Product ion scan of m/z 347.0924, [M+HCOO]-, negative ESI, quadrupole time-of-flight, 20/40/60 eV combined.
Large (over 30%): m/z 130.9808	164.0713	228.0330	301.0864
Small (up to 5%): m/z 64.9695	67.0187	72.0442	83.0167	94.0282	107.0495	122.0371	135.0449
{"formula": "C12H18N2O5S", "smiles": "O=C(CC1(O)CCCN(S(=O)(=O)c2ccco2)C1)NC"}
